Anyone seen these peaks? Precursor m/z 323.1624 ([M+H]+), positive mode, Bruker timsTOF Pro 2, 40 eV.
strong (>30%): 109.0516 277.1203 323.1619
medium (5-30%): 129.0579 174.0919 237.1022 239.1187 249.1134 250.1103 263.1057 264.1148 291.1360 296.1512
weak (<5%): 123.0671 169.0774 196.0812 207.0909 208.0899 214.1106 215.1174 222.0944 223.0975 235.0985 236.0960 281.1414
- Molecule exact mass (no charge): 322.1542
- Which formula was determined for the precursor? C17H19N6O+
- Top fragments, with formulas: 291.1360 C16H15N6+, 277.1203 C15H13N6+, 263.1057 C14H11N6+, 174.0919 C11H12NO+, 129.0579 C9H7N+
- Annotate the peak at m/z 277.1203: C15H13N6+
- Parent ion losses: CH4O (methanol) to 291.1360
- What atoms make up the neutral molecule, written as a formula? C17H18N6O
- RDB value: 12
- Which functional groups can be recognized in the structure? methoxy, aniline nitrogen, benzene ring, indole, pyrimidine
- Candidate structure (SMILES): COCCn1ccc2cc(Nc3cc(C)nc4ncnn34)ccc21
